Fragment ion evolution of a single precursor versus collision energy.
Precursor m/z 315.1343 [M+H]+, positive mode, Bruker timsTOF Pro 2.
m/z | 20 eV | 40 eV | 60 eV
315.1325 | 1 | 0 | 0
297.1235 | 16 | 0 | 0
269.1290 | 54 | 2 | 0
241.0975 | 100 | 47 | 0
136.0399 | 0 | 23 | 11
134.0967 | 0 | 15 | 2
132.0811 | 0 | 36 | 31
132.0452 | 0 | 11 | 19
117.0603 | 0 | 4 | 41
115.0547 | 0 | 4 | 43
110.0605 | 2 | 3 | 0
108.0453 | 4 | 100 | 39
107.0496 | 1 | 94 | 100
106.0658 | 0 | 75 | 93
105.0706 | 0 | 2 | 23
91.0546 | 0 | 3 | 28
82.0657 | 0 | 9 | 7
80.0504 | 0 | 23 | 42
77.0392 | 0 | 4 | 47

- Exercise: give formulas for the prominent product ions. 297.1235 C17H17N2O3+; 269.1290 C16H17N2O2+; 241.0975 C14H13N2O2+; 136.0399 C7H6NO2+; 134.0967 C9H12N+; 132.0811 C9H10N+; 132.0452 C8H6NO+; 115.0547 C9H7+
- Candidate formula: C17H18N2O4
- Deduced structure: CC(Cc1ccc(NC(=O)c2cc(C3CC3)no2)cc1)C(=O)O
- Assigned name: 3-[4-(3-cyclopropyl-1,2-oxazole-5-amido)phenyl]-2-methylpropanoic acid
